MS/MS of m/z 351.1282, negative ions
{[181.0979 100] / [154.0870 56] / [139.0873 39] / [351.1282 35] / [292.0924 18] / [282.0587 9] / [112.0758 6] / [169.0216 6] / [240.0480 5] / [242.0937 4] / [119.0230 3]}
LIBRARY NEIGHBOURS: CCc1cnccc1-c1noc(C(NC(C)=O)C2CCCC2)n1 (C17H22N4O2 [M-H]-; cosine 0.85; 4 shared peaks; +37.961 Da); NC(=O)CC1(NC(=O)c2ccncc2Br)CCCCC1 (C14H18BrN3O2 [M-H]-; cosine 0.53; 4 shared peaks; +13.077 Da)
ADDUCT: [M-H]-
NEUTRAL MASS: 352.1347
FORMULA: C16H18F2N4O3
SMILES: CC(=O)NC(c1nc(-c2ccnc(OC(F)F)c2)no1)C1CCCC1
INSTRUMENT: Bruker timsTOF Pro 2
COLLISION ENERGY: 20 eV
CCS: 188.6
